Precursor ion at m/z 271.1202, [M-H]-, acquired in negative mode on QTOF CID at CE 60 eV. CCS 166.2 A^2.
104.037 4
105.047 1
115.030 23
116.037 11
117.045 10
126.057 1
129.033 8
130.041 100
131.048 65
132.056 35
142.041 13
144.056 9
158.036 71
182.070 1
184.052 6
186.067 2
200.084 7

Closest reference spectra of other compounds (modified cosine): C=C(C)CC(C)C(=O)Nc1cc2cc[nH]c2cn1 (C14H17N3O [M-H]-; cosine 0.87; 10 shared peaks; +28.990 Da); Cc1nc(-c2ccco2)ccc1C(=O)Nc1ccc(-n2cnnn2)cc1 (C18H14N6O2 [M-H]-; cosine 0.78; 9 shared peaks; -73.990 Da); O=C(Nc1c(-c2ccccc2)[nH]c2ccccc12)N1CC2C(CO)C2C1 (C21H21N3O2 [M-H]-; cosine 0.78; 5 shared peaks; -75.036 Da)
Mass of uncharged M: 272.1273
Formula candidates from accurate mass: C14H16N4O2 (+0.6 ppm), C10H21FO7 (+1.3 ppm), C9H16F4N4O (+5.3 ppm), C6H21ClN8S (-8.7 ppm); 21 CHNOPSFCl formulas within 10 ppm
Provide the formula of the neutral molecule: C14H16N4O2
Identify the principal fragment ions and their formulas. 158.036 C8H4N3O-; 132.056 C7H6N3-; 130.041 C7H4N3-
2D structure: CC1(C(=O)Nc2cc3cc[nH]c3cn2)CCC(=O)NC1
